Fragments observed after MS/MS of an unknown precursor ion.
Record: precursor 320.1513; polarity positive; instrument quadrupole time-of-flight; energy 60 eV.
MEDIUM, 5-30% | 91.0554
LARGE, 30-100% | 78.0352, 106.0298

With [M+H]+ as the ion type, we get M = 320.1513 - 1.0073 = 319.1440.
Candidates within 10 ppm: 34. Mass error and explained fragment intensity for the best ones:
C10H19ClFN9 +1.3 ppm, 100%
C15H18FN5O2 -1.3 ppm, 100%
C18H17N5O +2.2 ppm, 100%
C17H21NO5 +6.4 ppm, 100%
C18H17N5O and C17H21NO5 tie on the fragments. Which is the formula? C18H17N5O (+2.2 ppm, RDBE 13).
So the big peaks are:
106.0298 C6H4NO+, loss of C12H14N4
91.0554 C7H7+, loss of C11H11N5O; benzyl/tropylium
78.0352 C5H4N+, loss of C13H14N4O
Which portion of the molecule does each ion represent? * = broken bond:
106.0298 *C(=O)c1cccnc1
91.0554 *Cc1ccccc1
78.0352 *c1cccnc1
ID: O=C(c1cccnc1)N1CCn2c(Cc3ccccc3)nnc2C1  FORMULA: C18H17N5O
